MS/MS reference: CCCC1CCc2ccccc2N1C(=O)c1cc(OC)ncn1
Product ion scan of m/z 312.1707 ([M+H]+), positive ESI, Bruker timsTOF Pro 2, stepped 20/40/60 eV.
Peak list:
strong (>30%): 242.093 312.171
medium (5-30%): 109.041 132.081 212.082 230.093 238.098 294.161
CCS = 174.5
